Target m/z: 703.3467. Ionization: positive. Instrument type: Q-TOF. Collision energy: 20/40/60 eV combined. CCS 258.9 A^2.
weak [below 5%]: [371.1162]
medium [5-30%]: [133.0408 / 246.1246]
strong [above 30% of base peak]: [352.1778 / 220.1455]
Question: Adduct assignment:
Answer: [2M+H]+
Question: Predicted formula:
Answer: C19H21N5O2
Question: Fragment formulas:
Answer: 352.1778 C19H22N5O2+; 246.1246 C13H16N3O2+; 220.1455 C12H18N3O+; 133.0408 C7H5N2O+
Question: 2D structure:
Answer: Cc1[nH]c(C#N)cc1C(=O)N1CC2CCCC2(c2nnc(C3CC3)o2)C1
